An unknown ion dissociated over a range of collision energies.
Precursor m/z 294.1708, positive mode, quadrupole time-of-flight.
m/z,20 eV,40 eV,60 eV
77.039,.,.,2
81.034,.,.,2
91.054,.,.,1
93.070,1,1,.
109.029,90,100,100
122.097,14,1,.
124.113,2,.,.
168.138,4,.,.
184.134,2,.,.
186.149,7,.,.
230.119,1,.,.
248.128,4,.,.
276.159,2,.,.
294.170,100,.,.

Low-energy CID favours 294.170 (C16H24NO4+), whereas high-energy CID favours 109.029 (C6H5O2+).
adduct: [M+H]+
fragments: 122.097 C8H12N+, 109.029 C6H5O2+
formula: C16H23NO4
smiles: CCOC1CC(O)C12CCN(C(=O)c1ccoc1C)CC2
